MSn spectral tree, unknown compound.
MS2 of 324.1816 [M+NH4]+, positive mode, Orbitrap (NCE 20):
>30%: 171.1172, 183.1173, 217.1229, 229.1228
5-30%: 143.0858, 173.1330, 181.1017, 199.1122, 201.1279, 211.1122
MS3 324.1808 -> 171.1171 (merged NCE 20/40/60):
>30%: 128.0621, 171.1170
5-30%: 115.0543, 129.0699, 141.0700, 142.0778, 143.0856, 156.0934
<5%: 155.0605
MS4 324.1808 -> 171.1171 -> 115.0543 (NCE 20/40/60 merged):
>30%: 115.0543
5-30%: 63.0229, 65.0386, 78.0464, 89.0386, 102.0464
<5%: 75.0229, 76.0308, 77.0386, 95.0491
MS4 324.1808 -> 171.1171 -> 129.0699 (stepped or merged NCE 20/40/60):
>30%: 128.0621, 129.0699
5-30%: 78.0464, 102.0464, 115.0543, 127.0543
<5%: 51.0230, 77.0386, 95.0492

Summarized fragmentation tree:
C17H26NO5+ -(C4H11NO5)-> C13H15+ -(C4H8)-> C9H7+
C17H26NO5+ -(C4H11NO5)-> C13H15+ -(C3H6)-> C10H9+
Proposed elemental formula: C17H22O5
Natural-product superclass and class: Terpenoids > Sesquiterpenoids
What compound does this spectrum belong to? Perymeniolide
Connectivity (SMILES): C1C=C(CO)CCC2C(=C)C(=O)OC2C=C(COC(C)=O)C1
